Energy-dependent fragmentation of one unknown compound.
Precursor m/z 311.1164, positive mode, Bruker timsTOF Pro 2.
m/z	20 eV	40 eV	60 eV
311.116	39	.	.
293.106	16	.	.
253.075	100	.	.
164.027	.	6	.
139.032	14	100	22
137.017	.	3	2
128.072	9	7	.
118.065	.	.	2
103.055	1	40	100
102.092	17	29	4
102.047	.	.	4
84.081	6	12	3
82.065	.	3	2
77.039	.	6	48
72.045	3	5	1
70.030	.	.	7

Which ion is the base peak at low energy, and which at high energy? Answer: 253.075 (C12H14ClN2O2+) and 103.055 (C8H7+), respectively.
{"adduct": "[M+H]+", "fragments": "293.106 C15H18ClN2O2+; 253.075 C12H14ClN2O2+; 139.032 C8H8Cl+; 103.055 C8H7+; 102.092 C5H12NO+; 84.081 C5H10N+; 77.039 C6H5+", "formula": "C15H19ClN2O3", "smiles": "CC1CN(C(=O)C(=O)NCCc2ccccc2Cl)CCO1", "name": "N-[2-(2-chlorophenyl)ethyl]-2-(2-methylmorpholin-4-yl)-2-oxoacetamide"}
